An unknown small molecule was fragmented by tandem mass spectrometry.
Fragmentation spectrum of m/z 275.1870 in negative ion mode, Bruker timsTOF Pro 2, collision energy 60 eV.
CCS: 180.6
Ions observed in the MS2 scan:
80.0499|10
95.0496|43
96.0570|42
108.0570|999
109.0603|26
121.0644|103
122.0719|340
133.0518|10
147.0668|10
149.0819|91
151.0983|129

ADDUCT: [M-H]-
NEUTRAL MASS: 276.1950
PRECURSOR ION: C15H23N4O-
FRAGMENTS: 151.0983 C7H11N4-, 149.0819 C7H9N4-, 122.0719 C6H8N3-, 121.0644 C8H9O-, 108.0570 C5H6N3-, 96.0570 C4H6N3-, 95.0496 C6H7O-
FORMULA: C15H24N4O
RDBE: 6
GROUPS: amide; pyrrolidine
SMILES: Cc1nc(C2CCN(C(=O)C3CC3CC(C)C)C2)n[nH]1
